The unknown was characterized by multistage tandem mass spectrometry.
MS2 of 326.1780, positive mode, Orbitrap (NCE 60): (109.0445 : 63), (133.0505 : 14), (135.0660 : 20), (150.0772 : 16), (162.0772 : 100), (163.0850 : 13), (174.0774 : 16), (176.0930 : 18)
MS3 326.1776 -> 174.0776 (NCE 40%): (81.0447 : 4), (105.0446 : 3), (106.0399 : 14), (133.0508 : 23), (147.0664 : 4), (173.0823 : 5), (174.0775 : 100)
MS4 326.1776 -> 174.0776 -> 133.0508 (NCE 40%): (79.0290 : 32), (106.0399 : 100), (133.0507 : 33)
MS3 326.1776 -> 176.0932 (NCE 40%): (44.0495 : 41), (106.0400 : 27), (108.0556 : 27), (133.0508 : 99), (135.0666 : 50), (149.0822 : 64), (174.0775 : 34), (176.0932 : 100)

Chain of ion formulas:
C18H21FN5+ -(C10H13F)-> C8H8N5+ -(C2H3N)-> C6H5N4+
C18H21FN5+ -(C10H11F)-> C8H10N5+
{"adduct": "[M+H]+", "formula": "C18H20FN5", "smiles": "Cn1cnc2c(N3CCC(Cc4ccc(F)cc4)CC3)ncnc21"}
